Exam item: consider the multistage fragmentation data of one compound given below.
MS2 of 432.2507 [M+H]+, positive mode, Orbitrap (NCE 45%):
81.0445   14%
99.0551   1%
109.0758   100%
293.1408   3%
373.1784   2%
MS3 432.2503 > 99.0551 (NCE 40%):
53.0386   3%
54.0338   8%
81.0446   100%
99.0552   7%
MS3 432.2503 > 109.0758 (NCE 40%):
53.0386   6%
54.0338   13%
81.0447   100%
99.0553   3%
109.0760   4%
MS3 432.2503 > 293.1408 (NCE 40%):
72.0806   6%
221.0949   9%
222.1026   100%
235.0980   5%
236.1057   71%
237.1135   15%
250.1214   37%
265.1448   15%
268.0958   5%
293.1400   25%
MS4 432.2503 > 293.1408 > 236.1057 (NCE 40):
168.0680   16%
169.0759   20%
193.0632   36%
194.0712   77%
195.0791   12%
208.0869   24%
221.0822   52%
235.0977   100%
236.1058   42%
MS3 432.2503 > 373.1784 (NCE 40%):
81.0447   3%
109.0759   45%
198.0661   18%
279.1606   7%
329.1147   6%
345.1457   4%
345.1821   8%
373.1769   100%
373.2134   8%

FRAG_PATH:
C24H30N7O+ -(C18H21N5O)-> C6H9N2+
C24H30N7O+ -(C7H13N3)-> C17H17N4O+ -(C3H5O)-> C14H12N4+
C24H30N7O+ -(C3H9N)-> C21H21N6O+
Question: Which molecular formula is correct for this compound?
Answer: C24H29N7O
Question: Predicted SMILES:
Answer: CCN(CC)c1ccc(-c2nc3cc(C(=O)NC)ccc3n2Cc2ccn(CC)n2)cn1
Question: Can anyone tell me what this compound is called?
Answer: CBP/p300-IN-3
